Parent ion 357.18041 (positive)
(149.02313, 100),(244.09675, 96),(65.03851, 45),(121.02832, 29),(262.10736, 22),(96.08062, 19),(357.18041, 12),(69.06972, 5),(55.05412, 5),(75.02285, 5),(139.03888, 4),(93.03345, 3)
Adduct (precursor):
[M+H]+
How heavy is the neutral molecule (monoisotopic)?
356.1736
Which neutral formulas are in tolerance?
C20H24N2O4 (-1.3 ppm), C15H24F4N2O3 (+2.3 ppm), C14H33N2O2PS2 (+2.9 ppm), C19H27F2O2P (+4.1 ppm); 28 CHNOPSFCl formulas within 5 ppm
Top-ranked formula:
C20H24N2O4
Peak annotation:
244.09675 C14H14NO3+, 121.02832 C7H5O2+, 96.08062 C6H10N+, 93.03345 C6H5O+, 75.02285 C6H3+, 69.06972 C5H9+, 65.03851 C5H5+, 55.05412 C4H7+
double_bond_equivalents:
10
What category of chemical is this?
Benzenoids > Benzene and substituted derivatives > Benzoic acids and derivatives
Assigned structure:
O=C1CCCCCN1C(=O)c1cccc(C(=O)N2CCCCCC2=O)c1
MS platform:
Orbitrap ID-X, MSn scans merged into one pseudo-MS2
CE:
stepped or merged NCE 15/20/40/60
